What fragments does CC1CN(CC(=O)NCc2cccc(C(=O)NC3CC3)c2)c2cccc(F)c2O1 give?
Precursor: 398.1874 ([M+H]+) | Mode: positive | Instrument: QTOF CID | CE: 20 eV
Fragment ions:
164.051 9 C9H7FNO+
178.067 12 C10H9FNO+
180.083 96 C10H11FNO+
231.150 3
313.135 10 C18H18FN2O2+
341.130 100 C19H18FN2O3+
398.188 35 C22H25FN3O3+
Collision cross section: 188.8
